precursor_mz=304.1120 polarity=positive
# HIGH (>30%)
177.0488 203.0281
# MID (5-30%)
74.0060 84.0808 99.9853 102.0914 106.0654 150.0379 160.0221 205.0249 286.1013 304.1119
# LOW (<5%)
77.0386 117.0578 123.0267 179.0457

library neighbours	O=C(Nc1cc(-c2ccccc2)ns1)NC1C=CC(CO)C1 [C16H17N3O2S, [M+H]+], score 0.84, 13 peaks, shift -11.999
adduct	[M+H]+
formula	C15H17N3O2S
fragments	286.1013 C15H16N3OS+; 203.0281 C10H7N2OS+; 177.0488 C9H9N2S+
rdbe	9
smiles	O=C(NCC(O)C1CC1)Nc1cc(-c2ccccc2)ns1
name	3-(2-cyclopropyl-2-hydroxyethyl)-1-(3-phenyl-1,2-thiazol-5-yl)urea
instrument	Bruker timsTOF Pro 2
collision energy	20/40/60 eV combined
ccs	173.2
